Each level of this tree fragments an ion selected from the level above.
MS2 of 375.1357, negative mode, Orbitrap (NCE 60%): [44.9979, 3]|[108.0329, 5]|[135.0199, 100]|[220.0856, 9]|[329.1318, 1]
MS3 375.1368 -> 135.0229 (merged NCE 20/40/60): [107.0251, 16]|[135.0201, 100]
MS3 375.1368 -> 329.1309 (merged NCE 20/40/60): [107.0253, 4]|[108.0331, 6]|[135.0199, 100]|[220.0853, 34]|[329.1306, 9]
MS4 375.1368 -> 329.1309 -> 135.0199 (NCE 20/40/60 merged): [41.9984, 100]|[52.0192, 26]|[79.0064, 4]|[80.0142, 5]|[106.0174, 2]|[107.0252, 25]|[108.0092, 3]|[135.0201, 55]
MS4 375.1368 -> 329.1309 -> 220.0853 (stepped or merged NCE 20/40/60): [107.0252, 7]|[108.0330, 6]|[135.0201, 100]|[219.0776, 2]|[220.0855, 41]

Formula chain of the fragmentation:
C19H20FN2O5- -(CH2O2)-> C18H18FN2O3- -(C12H15FO)-> C6H3N2O2-
C19H20FN2O5- -(CH2O2)-> C18H18FN2O3- -(C7H6F)-> C11H12N2O3-
Q: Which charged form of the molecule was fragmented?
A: [M+HCOO]-
Q: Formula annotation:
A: C18H19FN2O3
Q: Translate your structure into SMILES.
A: O=C(Nc1ccc(=O)n(Cc2cccc(F)c2)c1)C1CCCOC1
